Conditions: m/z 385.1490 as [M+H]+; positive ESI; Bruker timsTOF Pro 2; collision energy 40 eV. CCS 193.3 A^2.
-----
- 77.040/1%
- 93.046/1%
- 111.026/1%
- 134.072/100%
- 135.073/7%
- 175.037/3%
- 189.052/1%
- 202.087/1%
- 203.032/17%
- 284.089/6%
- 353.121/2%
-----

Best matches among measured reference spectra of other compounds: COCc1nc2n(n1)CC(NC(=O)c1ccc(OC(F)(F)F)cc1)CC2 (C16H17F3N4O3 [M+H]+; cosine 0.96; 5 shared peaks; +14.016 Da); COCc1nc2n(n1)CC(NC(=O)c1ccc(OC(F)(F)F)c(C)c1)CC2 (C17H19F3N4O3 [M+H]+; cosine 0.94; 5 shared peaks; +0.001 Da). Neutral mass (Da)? 384.1409. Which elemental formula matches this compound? C17H19F3N4O3. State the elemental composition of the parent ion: C17H20F3N4O3+. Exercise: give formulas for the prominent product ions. 203.032 C9H6F3O2+. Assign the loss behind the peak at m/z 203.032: C8H14N4O. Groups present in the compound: amide; methoxy; benzene ring; trifluoromethyl. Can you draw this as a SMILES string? COCc1nc2n(n1)CC(NC(=O)c1cccc(OCC(F)(F)F)c1)CC2.
